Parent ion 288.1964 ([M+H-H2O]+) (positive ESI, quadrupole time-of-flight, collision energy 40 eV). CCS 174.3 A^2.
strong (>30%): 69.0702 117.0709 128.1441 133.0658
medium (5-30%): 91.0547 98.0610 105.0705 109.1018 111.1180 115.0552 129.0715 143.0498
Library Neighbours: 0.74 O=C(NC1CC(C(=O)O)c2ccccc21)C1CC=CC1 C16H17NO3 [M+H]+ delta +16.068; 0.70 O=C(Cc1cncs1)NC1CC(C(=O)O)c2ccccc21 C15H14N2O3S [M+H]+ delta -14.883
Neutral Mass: 305.1991
Formula: C18H27NO3
Precursor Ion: C18H26NO2+
Fragments: 133.0658 C9H9O+, 117.0709 C9H9+, 69.0702 C5H9+
Groups: amide; alcohol; benzene ring
Smiles: CC(C)CCC(C)(O)CNC(=O)C1(O)Cc2ccccc2C1
